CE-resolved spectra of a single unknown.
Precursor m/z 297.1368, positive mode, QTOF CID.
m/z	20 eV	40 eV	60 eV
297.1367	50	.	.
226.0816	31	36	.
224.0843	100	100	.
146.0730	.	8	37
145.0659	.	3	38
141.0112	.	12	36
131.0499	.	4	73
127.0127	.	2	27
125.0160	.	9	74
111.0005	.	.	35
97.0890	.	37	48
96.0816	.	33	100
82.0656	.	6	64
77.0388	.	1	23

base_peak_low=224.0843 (C12H15ClNO+); base_peak_high=96.0816 (C6H10N+)
ADDUCT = [M+H]+
FRAGMENTS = 224.0843 C12H15ClNO+; 145.0659 C10H9O+; 141.0112 C7H6ClO+; 131.0499 C9H7O+; 125.0160 C7H6Cl+; 111.0005 C6H4Cl+; 97.0890 C6H11N+; 96.0816 C6H10N+
FORMULA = C15H21ClN2O2
SMILES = c1ccc(OC2CCN(CCC(=O)NC)CC2)c(Cl)c1
